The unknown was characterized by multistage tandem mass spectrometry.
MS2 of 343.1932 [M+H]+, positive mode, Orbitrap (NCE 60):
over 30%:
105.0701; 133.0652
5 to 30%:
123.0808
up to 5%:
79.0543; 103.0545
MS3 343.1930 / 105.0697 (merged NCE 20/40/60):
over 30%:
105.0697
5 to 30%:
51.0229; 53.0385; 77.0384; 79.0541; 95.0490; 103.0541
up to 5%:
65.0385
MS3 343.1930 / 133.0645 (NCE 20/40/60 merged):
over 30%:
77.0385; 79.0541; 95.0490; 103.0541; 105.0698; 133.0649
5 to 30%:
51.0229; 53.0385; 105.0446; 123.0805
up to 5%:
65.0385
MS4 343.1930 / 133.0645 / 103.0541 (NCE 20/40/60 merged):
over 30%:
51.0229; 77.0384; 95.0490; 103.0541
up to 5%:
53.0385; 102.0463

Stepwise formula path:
C19H24FN4O+, minus C11H15FN4O gives C8H9+
C19H24FN4O+, minus C10H15FN4 gives C9H9O+, minus CH2O gives C8H7+
{"formula": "C19H23FN4O", "smiles": "Cc1ccc(C(=O)NCC2CCN(c3ncc(F)cn3)CC2)c(C)c1"}
